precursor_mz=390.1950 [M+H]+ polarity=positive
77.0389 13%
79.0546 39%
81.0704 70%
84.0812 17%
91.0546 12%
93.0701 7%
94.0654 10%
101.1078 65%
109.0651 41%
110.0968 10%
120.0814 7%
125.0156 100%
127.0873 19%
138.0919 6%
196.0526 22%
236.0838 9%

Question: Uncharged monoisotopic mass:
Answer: 389.1870
Question: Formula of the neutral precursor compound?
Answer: C21H28ClN3O2
Question: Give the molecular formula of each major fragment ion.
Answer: 125.0156 C7H6Cl+, 109.0651 C7H9O+, 101.1078 C5H13N2+, 81.0704 C6H9+, 79.0546 C6H7+
Question: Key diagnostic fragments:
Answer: 125.0156 = chlorobenzyl, 91.0546 = benzyl/tropylium, 84.0812 = tetrahydropyridinium (piperidine type), 77.0389 = phenyl
Question: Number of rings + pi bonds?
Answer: 9
Question: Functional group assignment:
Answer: amide, secondary amine, benzene ring, piperidine, piperazine, aryl chloride
Question: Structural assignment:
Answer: CC1CN(C(=O)C2CC23CCNCC3)CCN1C(=O)Cc1cccc(Cl)c1
Question: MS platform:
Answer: Bruker timsTOF Pro 2
Question: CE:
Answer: 60 eV
Question: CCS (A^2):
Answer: 185.6
